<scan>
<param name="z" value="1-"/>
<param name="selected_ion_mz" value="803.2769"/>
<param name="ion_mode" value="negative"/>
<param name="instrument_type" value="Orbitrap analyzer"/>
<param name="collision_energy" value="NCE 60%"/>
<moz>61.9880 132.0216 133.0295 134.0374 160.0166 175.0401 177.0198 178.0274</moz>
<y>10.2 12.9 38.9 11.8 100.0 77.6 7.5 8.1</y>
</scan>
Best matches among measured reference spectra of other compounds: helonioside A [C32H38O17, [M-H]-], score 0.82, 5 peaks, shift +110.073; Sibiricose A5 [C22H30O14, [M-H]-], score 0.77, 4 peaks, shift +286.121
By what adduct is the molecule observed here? [M+HCOO]-
Which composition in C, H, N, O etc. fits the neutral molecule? C38H46O16
Determine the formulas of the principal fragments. 175.0401 C10H7O3-; 160.0166 C9H4O3-; 133.0295 C8H5O2-
Structure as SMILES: COc1cc(C=CC(=O)OC2CC(OC(C)=O)C(OC(C)=O)C3C2CCC2C(=O)OC(c4ccoc4)CC23C)ccc1OC1OC(CO)C(O)C(O)C1O
